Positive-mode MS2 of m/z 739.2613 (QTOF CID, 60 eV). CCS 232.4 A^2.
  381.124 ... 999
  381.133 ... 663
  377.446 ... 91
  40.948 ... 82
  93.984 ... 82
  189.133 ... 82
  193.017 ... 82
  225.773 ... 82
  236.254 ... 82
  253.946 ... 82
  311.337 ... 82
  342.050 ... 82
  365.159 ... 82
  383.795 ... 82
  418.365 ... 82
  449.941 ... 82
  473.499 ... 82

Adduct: [2M+Na]+
Formula: C14H17F3N6O2
Smiles: COCc1nc2n(n1)CC(NC(=O)Cn1ccc(C(F)(F)F)n1)CC2
